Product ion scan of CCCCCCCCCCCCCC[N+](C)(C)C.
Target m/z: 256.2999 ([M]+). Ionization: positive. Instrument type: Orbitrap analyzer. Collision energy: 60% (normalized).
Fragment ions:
ABUNDANT (> 30 %): [60.081]
LESS ABUNDANT (5–30 %): [41.039 / 43.054 / 44.049 / 57.070 / 58.065]
LOW ABUNDANCE (≤ 5 %): [45.057 / 71.085 / 256.300]
